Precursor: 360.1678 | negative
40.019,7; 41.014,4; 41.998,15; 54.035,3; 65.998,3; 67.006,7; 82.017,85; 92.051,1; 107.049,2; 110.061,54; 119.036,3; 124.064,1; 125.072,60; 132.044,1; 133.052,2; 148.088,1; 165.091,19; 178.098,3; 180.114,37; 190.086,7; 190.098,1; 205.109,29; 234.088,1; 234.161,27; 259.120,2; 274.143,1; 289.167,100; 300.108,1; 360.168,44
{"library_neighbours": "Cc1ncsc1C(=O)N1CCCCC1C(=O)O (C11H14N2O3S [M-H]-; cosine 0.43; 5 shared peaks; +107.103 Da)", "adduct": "[M-H]-", "neutral_mass": "361.1750", "candidate_formulas": "C17H23N5O4 (+0.2 ppm), C17H31NO3S2 (+1.5 ppm), C11H29Cl2N7O2 (-2.5 ppm), C14H24FN5O5 (-3.0 ppm), C16H27NO8 (+3.9 ppm); 28 CHNOPSFCl formulas within 5 ppm", "formula": "C17H23N5O4", "fragments": "205.109 C10H13N4O-, 190.086 C9H10N4O-, 180.114 C9H14N3O-, 165.091 C8H11N3O-, 125.072 C6H9N2O-, 110.061 C6H8NO-, 82.017 C3H2N2O-, 41.998 CNO-", "smiles": "CC(C)c1cc(NC(=O)C(=O)Nc2cc(C3CCCOC3)nn2C)no1", "instrument": "Orbitrap ID-X, MSn scans merged into one pseudo-MS2", "collision_energy": "stepped or merged NCE 20/30/40/60"}
